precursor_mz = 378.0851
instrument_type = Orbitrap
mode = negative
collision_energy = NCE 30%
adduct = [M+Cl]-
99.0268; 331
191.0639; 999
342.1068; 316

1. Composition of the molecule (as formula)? C18H18FN3OS
2. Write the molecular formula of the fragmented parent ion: C18H18ClFN3OS-
3. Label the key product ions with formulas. 342.1068 C18H17FN3OS-
4. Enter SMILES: Cc1ccc(NC(=O)c2sc(-n3cccc3)nc2C(C)C)cc1F
5. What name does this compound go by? N-(3-FLUORO-4-METHYLPHENYL)-4-(PROPAN-2-YL)-2-(1H-PYRROL-1-YL)-1,3-THIAZOLE-5-CARBOXAMIDE
